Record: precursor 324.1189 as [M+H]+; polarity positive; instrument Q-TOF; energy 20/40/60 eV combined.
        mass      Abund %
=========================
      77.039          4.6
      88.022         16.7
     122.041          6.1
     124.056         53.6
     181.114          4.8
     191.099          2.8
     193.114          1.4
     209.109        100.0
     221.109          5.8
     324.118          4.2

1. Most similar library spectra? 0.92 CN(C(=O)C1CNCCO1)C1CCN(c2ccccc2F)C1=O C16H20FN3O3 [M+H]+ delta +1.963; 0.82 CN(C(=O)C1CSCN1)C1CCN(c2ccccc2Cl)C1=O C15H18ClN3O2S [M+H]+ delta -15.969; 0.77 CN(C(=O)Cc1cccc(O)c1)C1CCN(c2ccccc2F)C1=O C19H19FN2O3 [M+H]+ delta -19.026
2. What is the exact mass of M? 323.1104
3. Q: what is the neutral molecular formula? C15H18FN3O2S
4. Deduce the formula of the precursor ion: C15H19FN3O2S+
5. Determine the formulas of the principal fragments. 209.109 C11H14FN2O+, 124.056 C7H7FN+, 88.022 C3H6NS+
6. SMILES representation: CN(C(=O)C1CSCN1)C1CCN(c2ccccc2F)C1=O
7. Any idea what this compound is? N-[1-(2-fluorophenyl)-2-oxopyrrolidin-3-yl]-N-methyl-1,3-thiazolidine-4-carboxamide
